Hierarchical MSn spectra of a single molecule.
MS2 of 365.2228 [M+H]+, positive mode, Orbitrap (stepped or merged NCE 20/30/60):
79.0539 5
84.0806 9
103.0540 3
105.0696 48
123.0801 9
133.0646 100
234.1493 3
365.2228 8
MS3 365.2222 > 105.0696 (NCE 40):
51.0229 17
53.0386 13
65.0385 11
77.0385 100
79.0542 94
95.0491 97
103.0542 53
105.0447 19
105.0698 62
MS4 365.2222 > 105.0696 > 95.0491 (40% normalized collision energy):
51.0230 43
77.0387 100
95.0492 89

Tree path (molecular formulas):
C23H29N2O2+ -(C15H20N2O2)-> C8H9+
Formula	C23H28N2O2
Smiles	Cc1cccc(C(=O)NC2(C)CCN(C(=O)c3cccc(C)c3C)C2)c1C
